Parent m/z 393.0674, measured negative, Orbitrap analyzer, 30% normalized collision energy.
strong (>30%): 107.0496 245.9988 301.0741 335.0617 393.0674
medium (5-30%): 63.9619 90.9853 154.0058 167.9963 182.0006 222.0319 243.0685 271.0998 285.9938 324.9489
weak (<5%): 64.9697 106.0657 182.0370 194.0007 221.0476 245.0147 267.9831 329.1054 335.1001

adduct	[M-H]-
formula	C18H19ClN2O4S
smiles	C1CCN(c2cc(NC(=O)COc3cccc(C)c3)ccc2Cl)S1(=O)=O
